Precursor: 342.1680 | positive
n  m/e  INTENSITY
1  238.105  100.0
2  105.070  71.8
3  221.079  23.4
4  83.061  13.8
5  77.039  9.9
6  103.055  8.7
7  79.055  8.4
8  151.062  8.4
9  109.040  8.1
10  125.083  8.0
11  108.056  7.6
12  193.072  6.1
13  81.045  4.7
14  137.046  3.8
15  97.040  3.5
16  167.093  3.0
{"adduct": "[M+H]+", "formula": "C16H19N7O2", "fragments": "238.105 C8H12N7O2+; 221.079 C8H9N6O2+; 151.062 C6H7N4O+; 105.070 C8H9+; 103.055 C8H7+; 81.045 C4H5N2+; 79.055 C6H7+; 77.039 C6H5+", "smiles": "Cc1nc(Cn2nnc(NC(=O)NC(C)c3ccccc3)c2C)no1", "instrument": "Bruker timsTOF Pro 2", "collision_energy": "20/40/60 eV combined", "ccs": "181.6"}
